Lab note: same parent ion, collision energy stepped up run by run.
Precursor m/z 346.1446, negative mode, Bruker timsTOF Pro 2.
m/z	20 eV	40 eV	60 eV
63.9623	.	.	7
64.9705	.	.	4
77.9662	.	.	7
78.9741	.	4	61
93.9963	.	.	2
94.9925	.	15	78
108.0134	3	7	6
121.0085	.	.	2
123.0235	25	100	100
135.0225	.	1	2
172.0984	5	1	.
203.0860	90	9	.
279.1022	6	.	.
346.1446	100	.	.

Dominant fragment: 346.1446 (C14H24N3O5S-) at low energy, 123.0235 (C2H7N2O2S-) at high energy.
Fragmented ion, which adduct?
[M-H]-
What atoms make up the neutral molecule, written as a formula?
C14H25N3O5S
Structure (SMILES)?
CCN(CC(C)C#N)S(=O)(=O)N1CCC(COC)(C(=O)O)CC1
Putative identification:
1-[(2-cyano-2-methylethyl)(ethyl)sulfamoyl]-4-(methoxymethyl)piperidine-4-carboxylic acid
